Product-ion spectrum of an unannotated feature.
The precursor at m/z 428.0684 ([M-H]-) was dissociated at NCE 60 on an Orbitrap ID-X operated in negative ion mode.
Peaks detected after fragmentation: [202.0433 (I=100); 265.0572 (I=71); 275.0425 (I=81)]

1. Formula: C19H19N5OS3
2. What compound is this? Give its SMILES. CSc1nc(NNC(=S)NC(=O)c2ccccc2)c2c3c(sc2n1)CCCC3
